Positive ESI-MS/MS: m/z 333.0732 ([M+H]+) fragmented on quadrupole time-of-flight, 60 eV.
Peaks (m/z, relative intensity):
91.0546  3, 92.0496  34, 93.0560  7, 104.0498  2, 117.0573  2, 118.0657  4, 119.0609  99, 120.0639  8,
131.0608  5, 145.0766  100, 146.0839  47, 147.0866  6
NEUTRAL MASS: 332.0653
PRECURSOR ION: C16H17N2O2S2+
FRAGMENTS: 145.0766 C9H9N2+; 131.0608 C8H7N2+; 119.0609 C7H7N2+
FORMULA: C16H16N2O2S2
RDBE: 10
GROUPS: thioether; benzene ring; pyridine; imidazole
SMILES: Cc1cccn2cc(CSc3ccccc3S(C)(=O)=O)nc12
NAME: 2-{[(2-methanesulfonylphenyl)sulfanyl]methyl}-8-methylimidazo[1,2-a]pyridine
